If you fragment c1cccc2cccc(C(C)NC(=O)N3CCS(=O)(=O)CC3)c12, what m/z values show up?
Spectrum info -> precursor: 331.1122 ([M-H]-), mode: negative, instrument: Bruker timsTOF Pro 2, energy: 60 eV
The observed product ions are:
strong (>30%): 63.9631 [O2S-] 127.0561 [C10H7-]
medium (5-30%): 64.9708 [HO2S-]
weak (<5%): 134.0252
Collision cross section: 179.0
